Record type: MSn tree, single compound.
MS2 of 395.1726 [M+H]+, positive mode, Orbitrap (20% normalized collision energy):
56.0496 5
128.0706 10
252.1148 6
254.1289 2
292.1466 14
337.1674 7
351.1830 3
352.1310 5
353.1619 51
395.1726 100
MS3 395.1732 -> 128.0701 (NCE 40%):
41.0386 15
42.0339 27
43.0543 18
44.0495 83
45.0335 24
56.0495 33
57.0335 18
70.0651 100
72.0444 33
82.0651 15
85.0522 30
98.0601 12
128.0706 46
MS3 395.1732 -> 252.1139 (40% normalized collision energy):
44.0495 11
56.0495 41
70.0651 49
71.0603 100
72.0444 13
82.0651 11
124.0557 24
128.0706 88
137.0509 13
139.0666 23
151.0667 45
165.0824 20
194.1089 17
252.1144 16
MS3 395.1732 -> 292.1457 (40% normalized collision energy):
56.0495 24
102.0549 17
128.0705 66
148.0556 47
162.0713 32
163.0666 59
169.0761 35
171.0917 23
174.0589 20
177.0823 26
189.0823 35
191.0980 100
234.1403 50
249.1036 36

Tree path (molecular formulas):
C18H24FN4O5+ -(C12H14FN3O3)-> C6H10NO2+
C18H24FN4O5+ -(C6H9NO3)-> C12H15FN3O2+
C18H24FN4O5+ -(C3H5NO3)-> C15H19FN3O2+
Question: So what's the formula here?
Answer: C18H23FN4O5
Question: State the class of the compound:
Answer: Piperazines
Question: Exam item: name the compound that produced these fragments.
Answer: Eperezolid
Question: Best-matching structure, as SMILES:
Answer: CC(=O)NCC1CN(c2ccc(N3CCN(C(=O)CO)CC3)c(F)c2)C(=O)O1
